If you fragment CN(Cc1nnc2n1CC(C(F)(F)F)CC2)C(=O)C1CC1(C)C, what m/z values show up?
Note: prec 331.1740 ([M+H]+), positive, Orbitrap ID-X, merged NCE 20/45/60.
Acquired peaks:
41.0385	3
43.0177	2
44.0494	3
55.0541	4
69.0696	9
79.0540	3
97.0646	46
123.0915	2
192.0743	100
205.0824	2
235.1166	69
331.1738	99
